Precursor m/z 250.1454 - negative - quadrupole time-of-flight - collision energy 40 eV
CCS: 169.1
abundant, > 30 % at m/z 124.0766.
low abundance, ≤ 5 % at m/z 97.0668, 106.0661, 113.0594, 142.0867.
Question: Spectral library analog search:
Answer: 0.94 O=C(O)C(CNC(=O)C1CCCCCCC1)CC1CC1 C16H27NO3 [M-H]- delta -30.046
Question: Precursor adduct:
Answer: [M-H]-
Question: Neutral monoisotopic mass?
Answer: 251.1521
Question: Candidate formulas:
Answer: C14H21NO3 (+2.1 ppm), C12H23F2NS (+3.0 ppm), C9H22ClN5O (+5.5 ppm), C12H18FN5 (-7.8 ppm), C7H18FN7O2 (+8.3 ppm); 8 CHNOPSFCl formulas within 10 ppm
Question: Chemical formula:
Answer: C14H21NO3
Question: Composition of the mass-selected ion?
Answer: C14H20NO3-
Question: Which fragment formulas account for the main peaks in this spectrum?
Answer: 124.0766 C7H10NO-
Question: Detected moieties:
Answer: carboxylic acid, amide
Question: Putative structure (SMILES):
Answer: O=C(O)C(CNC(=O)C1CC2(CC2)C1)CC1CC1
Question: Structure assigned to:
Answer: 2-(cyclopropylmethyl)-3-({spiro[2.3]hexan-5-yl}formamido)propanoic acid
